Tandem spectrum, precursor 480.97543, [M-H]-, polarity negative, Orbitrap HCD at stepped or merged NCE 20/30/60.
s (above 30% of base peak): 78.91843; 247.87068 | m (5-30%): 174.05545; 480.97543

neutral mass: 481.9841
formula: C19H20Br2N2O3
smiles: CC1(C)OCC(NC(=O)Nc2ccc(Br)cc2Br)C(c2ccccc2)O1
